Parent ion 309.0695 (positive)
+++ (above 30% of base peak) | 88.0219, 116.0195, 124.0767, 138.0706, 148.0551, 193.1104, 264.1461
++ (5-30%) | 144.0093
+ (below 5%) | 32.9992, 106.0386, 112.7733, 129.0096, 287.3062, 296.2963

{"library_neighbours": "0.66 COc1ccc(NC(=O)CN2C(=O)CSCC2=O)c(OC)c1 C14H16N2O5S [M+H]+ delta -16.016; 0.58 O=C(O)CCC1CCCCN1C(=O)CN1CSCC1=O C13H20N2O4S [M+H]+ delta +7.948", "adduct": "[M+H-H2O]+", "candidate_formulas": "C10H14N8OS2 (-1.3 ppm), C14H15FN2O4S (-2.7 ppm), C14H12F6O2 (-4.2 ppm); 85 CHNOPSFCl formulas within 10 ppm", "formula": "C14H15FN2O4S", "smiles": "O=C(O)C(C)(NC(=O)CN1CSCC1=O)c1ccc(F)cc1", "instrument": "Bruker timsTOF Pro 2", "collision_energy": "20/40/60 eV combined", "ccs": "167.1"}
